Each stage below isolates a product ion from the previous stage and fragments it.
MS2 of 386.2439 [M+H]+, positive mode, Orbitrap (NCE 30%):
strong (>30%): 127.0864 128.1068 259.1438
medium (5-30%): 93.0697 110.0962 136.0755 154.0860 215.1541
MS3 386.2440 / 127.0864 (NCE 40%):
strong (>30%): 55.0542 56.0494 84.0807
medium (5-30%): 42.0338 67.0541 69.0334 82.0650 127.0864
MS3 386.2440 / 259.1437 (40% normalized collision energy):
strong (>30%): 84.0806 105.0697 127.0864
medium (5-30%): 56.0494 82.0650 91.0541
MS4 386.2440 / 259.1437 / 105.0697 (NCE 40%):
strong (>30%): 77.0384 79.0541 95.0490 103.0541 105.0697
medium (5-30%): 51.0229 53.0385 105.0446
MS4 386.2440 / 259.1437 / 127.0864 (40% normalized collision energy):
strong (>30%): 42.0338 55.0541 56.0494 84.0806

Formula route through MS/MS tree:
C22H32N3O3+, minus C16H21NO2 gives C6H11N2O+
C22H32N3O3+, minus C7H13NO gives C15H19N2O2+, minus C7H10N2O2 gives C8H9+
C22H32N3O3+, minus C7H13NO gives C15H19N2O2+, minus C9H8O gives C6H11N2O+
1. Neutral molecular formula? C22H31N3O3
2. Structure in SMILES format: O=C(CCc1ccccc1)N1CCC(NC(=O)N2CCC3(CCO3)CC2)CC1
3. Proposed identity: N-[1-(3-phenylpropanoyl)piperidin-4-yl]-1-oxa-7-azaspiro[3.5]nonane-7-carboxamide
